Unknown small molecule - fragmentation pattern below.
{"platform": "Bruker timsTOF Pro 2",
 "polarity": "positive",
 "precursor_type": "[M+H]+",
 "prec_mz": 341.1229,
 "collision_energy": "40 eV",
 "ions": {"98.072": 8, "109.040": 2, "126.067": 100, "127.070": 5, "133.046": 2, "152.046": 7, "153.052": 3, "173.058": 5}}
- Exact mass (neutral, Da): 340.1147
- Best-matching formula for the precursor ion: C15H16F3N4O2+
- Label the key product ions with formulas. 173.058 C9H8F3+; 152.046 C6H6N3O2+; 98.072 C4H8N3+
- How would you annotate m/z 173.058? C9H8F3+
- Neutral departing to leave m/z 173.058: C6H8N4O2
- Best-fit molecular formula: C15H15F3N4O2
- rdbe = 9
- What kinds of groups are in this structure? urea; benzene ring; trifluoromethyl
- Annotated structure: Cn1ccnc(NC(=O)NCc2ccccc2CC(F)(F)F)c1=O
